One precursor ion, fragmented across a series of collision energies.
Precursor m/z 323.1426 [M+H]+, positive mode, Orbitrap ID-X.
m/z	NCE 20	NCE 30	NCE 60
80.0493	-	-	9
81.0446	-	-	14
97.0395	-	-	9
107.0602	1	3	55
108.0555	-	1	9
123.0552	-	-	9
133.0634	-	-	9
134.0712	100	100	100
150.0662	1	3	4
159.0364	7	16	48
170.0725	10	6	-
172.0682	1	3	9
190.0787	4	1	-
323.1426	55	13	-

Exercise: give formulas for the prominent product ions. 159.0364 C6H5F2N2O+; 134.0712 C7H8N3+; 107.0602 C6H7N2+; 81.0446 C4H5N2+. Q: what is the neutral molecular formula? C14H16F2N6O. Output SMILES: CN(C(=O)c1cn(C)nc1C(F)F)C1CN(c2cnccn2)C1.
